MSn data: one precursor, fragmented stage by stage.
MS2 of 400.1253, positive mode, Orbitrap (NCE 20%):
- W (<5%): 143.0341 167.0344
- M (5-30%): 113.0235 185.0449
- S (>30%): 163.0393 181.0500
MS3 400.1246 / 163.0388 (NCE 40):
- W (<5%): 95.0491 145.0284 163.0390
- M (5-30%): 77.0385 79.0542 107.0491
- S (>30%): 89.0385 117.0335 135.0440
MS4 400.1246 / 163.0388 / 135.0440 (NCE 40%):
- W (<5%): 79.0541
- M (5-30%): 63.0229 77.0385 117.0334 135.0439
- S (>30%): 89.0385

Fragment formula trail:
C17H22NO10+, minus C8H15NO7 gives C9H7O3+, minus CO gives C8H7O2+
Adduct: [M+NH4]+
Formula: C17H18O10
Class: Phenylpropanoids and polyketides > Cinnamic acids and derivatives > Hydroxycinnamic acids and derivatives
Smiles: O=C(C=Cc1ccc(O)c(O)c1)OC1C(O)C=C(C(=O)O)OC1C(O)CO
